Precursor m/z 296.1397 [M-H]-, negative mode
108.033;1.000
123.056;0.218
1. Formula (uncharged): C17H19N3O2
2. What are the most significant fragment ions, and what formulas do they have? 123.056 C6H7N2O-; 108.033 C5H4N2O-
3. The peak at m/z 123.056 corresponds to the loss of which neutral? C11H11NO
4. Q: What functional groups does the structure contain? methoxy, urea, benzene ring, pyridine
5. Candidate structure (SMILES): c1ccccc1C(NC(=O)Nc1cccnc1OC)C1CC1
6. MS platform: Bruker timsTOF Pro 2
7. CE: 40 eV
8. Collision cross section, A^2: 177.4
